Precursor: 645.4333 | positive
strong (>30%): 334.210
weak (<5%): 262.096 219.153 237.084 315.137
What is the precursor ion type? [2M+Na]+. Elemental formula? C16H29N3O3. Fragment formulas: 334.210 C16H29N3NaO3+. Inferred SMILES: CC(=O)N1CCCC(CNC(=O)NC2CCC(CO)CC2)C1. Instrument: Bruker timsTOF Pro 2. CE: 40 eV.
